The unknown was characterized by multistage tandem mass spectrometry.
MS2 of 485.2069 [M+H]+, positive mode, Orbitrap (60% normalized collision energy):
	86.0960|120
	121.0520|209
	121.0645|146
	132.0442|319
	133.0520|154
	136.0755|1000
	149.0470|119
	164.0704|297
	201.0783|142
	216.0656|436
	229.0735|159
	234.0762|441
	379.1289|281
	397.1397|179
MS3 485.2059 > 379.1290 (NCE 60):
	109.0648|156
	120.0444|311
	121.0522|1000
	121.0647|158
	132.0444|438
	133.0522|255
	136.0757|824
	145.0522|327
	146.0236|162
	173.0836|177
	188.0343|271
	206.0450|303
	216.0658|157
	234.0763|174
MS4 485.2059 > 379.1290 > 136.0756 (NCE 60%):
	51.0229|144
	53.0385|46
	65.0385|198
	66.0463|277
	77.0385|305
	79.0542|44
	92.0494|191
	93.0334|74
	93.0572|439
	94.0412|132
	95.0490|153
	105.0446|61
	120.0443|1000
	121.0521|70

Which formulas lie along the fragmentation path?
C29H29N2O5+ -(C8H10)-> C21H19N2O5+ -(C13H9NO4)-> C8H10NO+
Formula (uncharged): C29H28N2O5
Propose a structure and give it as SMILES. CCOc1ccc2c(c1)c(=O)c(C(=O)c1ccc(CC)cc1)cn2CC(=O)Nc1ccccc1OC
